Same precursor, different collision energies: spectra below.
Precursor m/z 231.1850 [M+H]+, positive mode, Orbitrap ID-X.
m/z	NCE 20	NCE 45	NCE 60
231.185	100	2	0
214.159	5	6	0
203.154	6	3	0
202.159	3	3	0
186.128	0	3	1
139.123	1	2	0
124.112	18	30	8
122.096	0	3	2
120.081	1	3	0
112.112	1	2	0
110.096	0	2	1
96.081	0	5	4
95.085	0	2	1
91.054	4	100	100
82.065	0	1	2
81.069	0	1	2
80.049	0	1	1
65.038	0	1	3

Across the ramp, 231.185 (C15H23N2+) is the base peak at the low end and 91.054 (C7H7+) at the high end.
FRAGMENTS: 124.112 C8H14N+, 91.054 C7H7+
FORMULA: C15H22N2
SMILES: c1ccc(CN2CCCCC23CCNC3)cc1
NAME: 6-benzyl-2,6-diazaspiro[4.5]decane
